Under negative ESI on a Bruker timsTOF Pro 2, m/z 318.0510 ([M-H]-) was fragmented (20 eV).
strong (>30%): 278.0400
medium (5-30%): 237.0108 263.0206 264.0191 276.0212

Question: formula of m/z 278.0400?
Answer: C15H8N3OS-
Question: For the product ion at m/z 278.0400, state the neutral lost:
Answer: F2H2
Question: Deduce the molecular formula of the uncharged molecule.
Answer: C15H11F2N3OS
Question: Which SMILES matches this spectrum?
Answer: CC(NC(=O)c1ccc2ncsc2c1)c1c(F)cncc1F
